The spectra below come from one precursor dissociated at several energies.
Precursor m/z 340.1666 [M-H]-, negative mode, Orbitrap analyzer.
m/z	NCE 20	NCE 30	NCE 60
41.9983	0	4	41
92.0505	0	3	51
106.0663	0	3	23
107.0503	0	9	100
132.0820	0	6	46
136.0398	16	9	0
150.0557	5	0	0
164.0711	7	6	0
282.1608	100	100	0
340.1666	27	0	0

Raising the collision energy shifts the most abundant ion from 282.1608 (C17H20N3O-) to 107.0503 (C7H7O-).
1. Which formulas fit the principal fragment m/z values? 282.1608 C17H20N3O-, 132.0820 C9H10N-, 107.0503 C7H7O-, 106.0663 C7H8N-, 92.0505 C6H6N-, 41.9983 CNO-
2. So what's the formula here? C19H23N3O3
3. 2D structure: Cc1cccc(OCC(=O)NCCCNC(=O)c2ccc(C)nc2)c1
